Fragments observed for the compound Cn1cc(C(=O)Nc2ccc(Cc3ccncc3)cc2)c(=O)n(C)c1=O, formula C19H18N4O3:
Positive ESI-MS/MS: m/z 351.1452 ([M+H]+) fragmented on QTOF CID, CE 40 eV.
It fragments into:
110.0240   3 C5H4NO2+
167.0455   100 C7H7N2O3+
184.0999   6 C12H12N2+
185.0561   2
211.0872   23 C13H11N2O+
235.0874   7
333.1357   4 C19H17N4O2+
